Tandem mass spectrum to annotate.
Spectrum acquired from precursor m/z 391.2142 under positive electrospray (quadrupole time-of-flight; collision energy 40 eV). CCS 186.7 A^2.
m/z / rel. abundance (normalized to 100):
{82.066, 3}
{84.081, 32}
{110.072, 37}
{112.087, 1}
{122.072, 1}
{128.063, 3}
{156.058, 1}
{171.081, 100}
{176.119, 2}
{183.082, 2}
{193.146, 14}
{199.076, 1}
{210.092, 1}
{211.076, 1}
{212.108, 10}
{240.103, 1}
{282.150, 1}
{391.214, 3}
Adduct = [M+H]+
Neutral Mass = 390.2056
Precursor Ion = C23H27N4O2+
Fragments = 212.108 C14H14NO+, 193.146 C10H17N4+, 171.081 C12H11O+, 110.072 C5H8N3+, 84.081 C5H10N+
Diagnostic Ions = 84.081 = tetrahydropyridinium (piperidine type)
Formula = C23H26N4O2
Rdbe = 13
Groups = amide, methoxy, aniline nitrogen, benzene ring, piperidine
Smiles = COc1ccc2cccc(CC(=O)N3CCC(N(C)c4cccnn4)CC3)c2c1
